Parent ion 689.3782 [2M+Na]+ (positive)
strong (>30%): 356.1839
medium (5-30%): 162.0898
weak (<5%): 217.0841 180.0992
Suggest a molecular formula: C19H27NO4. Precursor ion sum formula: C38H54N2NaO8+. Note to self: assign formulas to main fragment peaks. 356.1839 C19H27NNaO4+, 162.0898 C8H13NNaO+. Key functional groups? carboxylic acid; amide; methoxy; benzene ring; piperidine. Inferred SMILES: C1CCCN(C(=O)CC(C)c2cccc(OC)c2)C1CCC(=O)O. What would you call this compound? 3-{1-[3-(3-methoxyphenyl)butanoyl]piperidin-2-yl}propanoic acid. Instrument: Bruker timsTOF Pro 2. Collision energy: 60 eV. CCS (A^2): 252.3.
